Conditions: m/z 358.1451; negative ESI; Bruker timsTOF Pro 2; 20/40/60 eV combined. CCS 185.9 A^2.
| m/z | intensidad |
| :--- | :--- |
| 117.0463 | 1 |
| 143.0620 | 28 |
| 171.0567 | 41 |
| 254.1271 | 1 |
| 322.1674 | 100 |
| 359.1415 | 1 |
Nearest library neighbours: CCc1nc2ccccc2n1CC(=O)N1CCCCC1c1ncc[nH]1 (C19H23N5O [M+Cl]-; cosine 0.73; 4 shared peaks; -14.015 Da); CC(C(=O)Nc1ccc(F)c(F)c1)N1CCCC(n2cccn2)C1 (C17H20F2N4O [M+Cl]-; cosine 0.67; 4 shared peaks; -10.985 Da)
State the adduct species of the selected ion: [M+Cl]-
Deduce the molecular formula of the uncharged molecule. C18H21N5O
Key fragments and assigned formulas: 322.1674 C18H20N5O-, 171.0567 C10H7N2O-, 143.0620 C9H7N2-
2D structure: O=C(CCc1nc2ccccc2[nH]1)N1CCCC(n2cccn2)C1
Can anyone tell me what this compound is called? 3-(1H-1,3-benzodiazol-2-yl)-1-[3-(1H-pyrazol-1-yl)piperidin-1-yl]propan-1-one
